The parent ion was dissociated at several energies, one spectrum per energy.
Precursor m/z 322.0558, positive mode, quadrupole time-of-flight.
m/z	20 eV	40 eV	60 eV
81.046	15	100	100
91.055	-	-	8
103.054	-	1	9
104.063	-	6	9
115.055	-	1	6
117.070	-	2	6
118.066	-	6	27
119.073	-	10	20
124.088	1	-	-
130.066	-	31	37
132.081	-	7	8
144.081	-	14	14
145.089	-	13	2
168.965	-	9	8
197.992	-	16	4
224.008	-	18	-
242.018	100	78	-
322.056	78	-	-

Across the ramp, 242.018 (C10H13BrNO+) is the base peak at the low end and 81.046 (C4H5N2+) at the high end.
Q: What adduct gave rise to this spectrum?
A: [M+H]+
Q: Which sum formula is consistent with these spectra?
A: C14H16BrN3O
Q: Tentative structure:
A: Brc1ccccc1C1CN(Cc2c[nH]cn2)CCO1
